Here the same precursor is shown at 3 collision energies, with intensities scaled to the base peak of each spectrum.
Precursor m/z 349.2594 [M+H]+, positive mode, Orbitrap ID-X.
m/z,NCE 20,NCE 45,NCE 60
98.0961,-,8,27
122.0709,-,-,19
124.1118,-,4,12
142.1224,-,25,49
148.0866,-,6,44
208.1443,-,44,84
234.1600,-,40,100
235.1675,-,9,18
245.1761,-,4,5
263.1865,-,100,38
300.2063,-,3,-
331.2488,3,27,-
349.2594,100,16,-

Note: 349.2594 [C19H33N4O2+] is the top peak at low CE, replaced by 234.1600 [C13H20N3O+] once the energy is high.
{"fragments": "331.2488 C19H31N4O+, 263.1865 C14H23N4O+, 234.1600 C13H20N3O+, 208.1443 C11H18N3O+, 148.0866 C8H10N3+, 142.1224 C8H16NO+, 124.1118 C8H14N+, 122.0709 C6H8N3+", "formula": "C19H32N4O2", "smiles": "Cc1cc(N2CCC(C)(O)CC2)nc(C(C)N2CCC(C)(O)CC2)n1"}
